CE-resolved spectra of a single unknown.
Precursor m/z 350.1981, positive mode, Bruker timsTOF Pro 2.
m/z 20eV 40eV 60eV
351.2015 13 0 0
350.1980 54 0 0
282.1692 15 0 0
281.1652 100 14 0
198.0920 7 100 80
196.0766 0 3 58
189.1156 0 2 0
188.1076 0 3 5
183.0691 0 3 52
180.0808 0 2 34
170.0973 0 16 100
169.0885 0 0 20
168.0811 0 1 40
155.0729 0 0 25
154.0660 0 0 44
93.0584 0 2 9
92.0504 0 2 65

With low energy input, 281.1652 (C18H21N2O+) is the prominent product ion; with high energy input, 170.0973 (C12H12N+) is.
1. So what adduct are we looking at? [M+H]+
2. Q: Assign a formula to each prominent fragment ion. 281.1652 C18H21N2O+; 198.0920 C13H12NO+; 196.0766 C13H10NO+; 180.0808 C13H10N+; 170.0973 C12H12N+; 169.0885 C12H11N+; 168.0811 C12H10N+; 155.0729 C11H9N+
3. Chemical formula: C20H23N5O
4. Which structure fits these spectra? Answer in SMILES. c1ccc(COc2cccc(CN3CCCC(n4cncn4)C3)c2)nc1
